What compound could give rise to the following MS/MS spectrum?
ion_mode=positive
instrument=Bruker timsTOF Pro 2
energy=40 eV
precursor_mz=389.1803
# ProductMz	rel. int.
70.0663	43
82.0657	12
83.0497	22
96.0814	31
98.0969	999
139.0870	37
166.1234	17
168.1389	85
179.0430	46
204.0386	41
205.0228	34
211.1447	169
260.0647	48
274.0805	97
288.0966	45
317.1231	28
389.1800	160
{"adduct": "[M+H]+", "formula": "C17H23F3N4O3", "smiles": "C(F)(F)(F)COc1ccc(C(=O)NC2CCN(CC3CCOC3)CC2)nn1"}
